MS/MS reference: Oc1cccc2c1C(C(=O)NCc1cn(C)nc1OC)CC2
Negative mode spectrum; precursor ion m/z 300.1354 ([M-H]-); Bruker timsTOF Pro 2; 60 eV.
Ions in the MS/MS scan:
+++ (over 30%): m/z 131.051 [C9H7O-] 130.043 [C7H4N3-] 133.066 [C9H9O-] 103.054 [C8H7-]
+ (up to 5%): m/z 106.040 [C5H4N3-] 212.050
CCS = 183.7
